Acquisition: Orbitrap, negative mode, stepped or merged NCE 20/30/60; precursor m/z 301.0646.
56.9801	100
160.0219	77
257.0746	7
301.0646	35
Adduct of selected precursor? [M-H]-. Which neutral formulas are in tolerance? C10H21Cl2N2O2P (+0.4 ppm), C12H12F2N2O5 (+1.5 ppm), C15H14N2O3S (-2.1 ppm), C17H15ClO3 (+3.0 ppm), C7H13ClF2N6O3 (+4.3 ppm); 29 CHNOPSFCl formulas within 5 ppm. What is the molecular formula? C15H14N2O3S. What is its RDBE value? 10. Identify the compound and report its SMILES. O=C(O)C1CCN(C(=O)c2cc(-c3ccccc3)ns2)C1.
